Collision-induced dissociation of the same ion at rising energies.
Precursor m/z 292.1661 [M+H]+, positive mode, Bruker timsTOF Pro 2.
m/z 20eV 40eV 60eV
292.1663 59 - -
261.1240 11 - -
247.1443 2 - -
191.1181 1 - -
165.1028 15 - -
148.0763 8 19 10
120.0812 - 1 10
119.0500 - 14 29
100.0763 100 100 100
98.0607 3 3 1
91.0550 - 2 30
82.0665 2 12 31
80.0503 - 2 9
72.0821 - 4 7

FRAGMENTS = 261.1240 C14H17N2O3+; 165.1028 C9H13N2O+; 148.0763 C9H10NO+; 120.0812 C8H10N+; 119.0500 C8H7O+; 100.0763 C5H10NO+; 91.0550 C7H7+; 82.0665 C5H8N+
FORMULA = C15H21N3O3
SMILES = CNC(=O)c1cccc(CNC(=O)C2NCCOC2C)c1
